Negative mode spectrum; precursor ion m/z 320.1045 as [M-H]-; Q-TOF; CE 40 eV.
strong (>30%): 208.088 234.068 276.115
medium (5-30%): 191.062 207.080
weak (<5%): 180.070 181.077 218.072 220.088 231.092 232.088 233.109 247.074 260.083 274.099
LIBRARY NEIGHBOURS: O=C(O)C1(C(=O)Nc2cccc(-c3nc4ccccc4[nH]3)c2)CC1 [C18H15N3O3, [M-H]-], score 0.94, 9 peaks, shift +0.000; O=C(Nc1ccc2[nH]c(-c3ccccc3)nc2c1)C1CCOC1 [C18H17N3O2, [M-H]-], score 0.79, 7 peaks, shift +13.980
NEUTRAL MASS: 321.1113
CANDIDATE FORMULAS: C10H17ClFN7O2 (+0.5 ppm), C18H15N3O3 (+1.4 ppm), C10H20ClN7OS (-6.5 ppm), C15H19N3O3S (-9.1 ppm), C13H13F2N7O (-9.9 ppm); 52 CHNOPSFCl formulas within 10 ppm
FORMULA: C18H15N3O3
SMILES: O=C(O)C1CC1C(=O)Nc1cccc(-c2nc3ccccc3[nH]2)c1
